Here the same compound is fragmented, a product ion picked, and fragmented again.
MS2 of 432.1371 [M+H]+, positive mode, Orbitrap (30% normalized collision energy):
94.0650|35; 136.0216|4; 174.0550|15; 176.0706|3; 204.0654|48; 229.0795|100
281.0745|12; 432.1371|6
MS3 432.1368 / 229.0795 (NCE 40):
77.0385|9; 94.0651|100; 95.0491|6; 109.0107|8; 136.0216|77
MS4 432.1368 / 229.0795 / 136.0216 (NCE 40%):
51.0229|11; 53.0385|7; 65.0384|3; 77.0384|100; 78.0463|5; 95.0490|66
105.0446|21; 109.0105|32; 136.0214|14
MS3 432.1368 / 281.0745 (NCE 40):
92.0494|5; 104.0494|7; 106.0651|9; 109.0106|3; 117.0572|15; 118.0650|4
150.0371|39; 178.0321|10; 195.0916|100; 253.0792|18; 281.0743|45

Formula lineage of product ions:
C24H22N3O3S+, minus C11H9NO3 gives C13H13N2S+, minus C6H7N gives C7H6NS+
C24H22N3O3S+, minus C8H9NO2 gives C16H13N2OS+
Molecular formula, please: C24H21N3O3S. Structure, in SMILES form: COc1ccccc1NC(=O)CC1SC(=Nc2ccccc2)N(c2ccccc2)C1=O.
